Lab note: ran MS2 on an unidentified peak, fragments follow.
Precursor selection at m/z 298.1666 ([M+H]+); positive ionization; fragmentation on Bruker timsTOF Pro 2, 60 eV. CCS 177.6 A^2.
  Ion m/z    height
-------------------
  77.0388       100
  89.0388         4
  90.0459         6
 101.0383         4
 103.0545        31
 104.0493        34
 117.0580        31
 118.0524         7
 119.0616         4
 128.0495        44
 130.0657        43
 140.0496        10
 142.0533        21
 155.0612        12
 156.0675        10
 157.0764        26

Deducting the [M+H]+ adduct from the precursor gives 298.1666 - 1.0073 = 297.1593 Da.
Within 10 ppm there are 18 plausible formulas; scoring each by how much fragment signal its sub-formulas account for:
C16H19N5O +1.2 ppm, 100%
C13H20FN5O2 -2.6 ppm, 79%
C14H24N3O2P -4.3 ppm, 76%
Formula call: C16H19N5O | +1.2 ppm | RDBE 10
The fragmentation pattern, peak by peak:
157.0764 C10H9N2+, loss of C6H11N3O
156.0675 C10H8N2+, loss of C6H12N3O
155.0612 C10H7N2+, loss of C6H13N3O
142.0533 C9H6N2+, loss of C7H14N3O
140.0496 C10H6N+, loss of C6H14N4O
128.0495 C9H6N+, loss of C7H14N4O
77.0388 C6H5+, loss of C10H15N5O; phenyl
Structural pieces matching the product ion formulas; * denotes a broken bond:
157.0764 *Cc1cnn(-c2ccccc2)c1
156.0675 *Cc1cnn(-c2ccccc2)c1
155.0612 *Cc1cnn(-c2ccccc2)c1
142.0533 *c1cnn(-c2ccccc2)c1
The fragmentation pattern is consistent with C(C)(C)Cc1nnc(NCc2cnn(-c3ccccc3)c2)o1, formula C16H19N5O.
